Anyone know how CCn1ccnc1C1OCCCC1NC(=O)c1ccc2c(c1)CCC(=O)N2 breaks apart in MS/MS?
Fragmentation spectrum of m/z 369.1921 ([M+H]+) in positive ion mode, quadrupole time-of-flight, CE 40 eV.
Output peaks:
n	m/z	Rel. Int. (%)
1	118.066	2.5
2	146.062	4.4
3	151.087	7.1
4	174.056	100.0
5	179.118	36.0
6	196.145	8.8
Collision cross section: 195.7
